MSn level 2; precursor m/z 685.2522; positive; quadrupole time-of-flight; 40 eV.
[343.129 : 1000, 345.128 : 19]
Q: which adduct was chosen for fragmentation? [2M+H]+
Based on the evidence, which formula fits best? C18H18N2O5
Proposed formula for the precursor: C36H37N4O10+
